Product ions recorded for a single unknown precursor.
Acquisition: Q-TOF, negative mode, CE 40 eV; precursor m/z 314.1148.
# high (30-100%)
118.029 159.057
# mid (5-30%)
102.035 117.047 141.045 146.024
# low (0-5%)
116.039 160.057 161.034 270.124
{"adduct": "[M-H]-", "neutral_mass": "315.1219", "precursor_ion": "C16H16N3O4-", "neutral_losses": "CO2 (carbon dioxide) to 270.124", "formula": "C16H17N3O4", "rdbe": "10", "smiles": "C1CCC(C(=O)O)CN1C(=O)c1ccccc1-c1nc(C)no1"}
